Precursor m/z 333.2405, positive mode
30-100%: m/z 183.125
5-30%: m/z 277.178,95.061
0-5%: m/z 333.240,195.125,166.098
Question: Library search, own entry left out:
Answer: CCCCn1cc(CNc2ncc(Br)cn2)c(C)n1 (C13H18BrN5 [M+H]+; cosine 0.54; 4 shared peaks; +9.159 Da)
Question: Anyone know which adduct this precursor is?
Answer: [M+H]+
Question: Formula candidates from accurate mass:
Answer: C17H28N6O (+2.3 ppm), C15H33N4O2P (-2.7 ppm), C16H33ClN4O (-3.2 ppm), C19H34F2S (-5.1 ppm), C12H28F4N6 (+6.2 ppm); 14 CHNOPSFCl formulas within 10 ppm
Question: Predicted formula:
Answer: C17H28N6O
Question: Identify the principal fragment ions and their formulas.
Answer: 277.178 C13H21N6O+; 195.125 C9H15N4O+; 183.125 C8H15N4O+; 95.061 C5H7N2+
Question: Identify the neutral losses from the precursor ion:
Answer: C4H8 (butene) to 277.178
Question: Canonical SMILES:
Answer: Cc1n[nH]cc1CNC(=O)Nc1cc(C(C)(C)C)nn1C(C)(C)C
Question: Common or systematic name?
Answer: 1-(1,3-di-tert-butyl-1H-pyrazol-5-yl)-3-[(3-methyl-1H-pyrazol-4-yl)methyl]urea
Question: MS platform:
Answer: Bruker timsTOF Pro 2
Question: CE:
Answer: 20 eV
Question: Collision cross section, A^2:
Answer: 187.7
